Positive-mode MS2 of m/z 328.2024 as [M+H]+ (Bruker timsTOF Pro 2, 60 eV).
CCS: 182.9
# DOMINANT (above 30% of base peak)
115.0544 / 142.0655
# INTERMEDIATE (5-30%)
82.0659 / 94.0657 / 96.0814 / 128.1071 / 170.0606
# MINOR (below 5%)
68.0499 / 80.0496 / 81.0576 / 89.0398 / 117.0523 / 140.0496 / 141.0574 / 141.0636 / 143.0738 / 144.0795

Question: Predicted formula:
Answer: C19H25N3O2
Question: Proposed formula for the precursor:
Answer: C19H26N3O2+
Question: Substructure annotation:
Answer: amide; methoxy; tertiary amine; benzene ring; pyridine; pyrrolidine
Question: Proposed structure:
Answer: COC1CC(CN(C)C(=O)c2ccc3nc(C)ccc3c2)N(C)C1
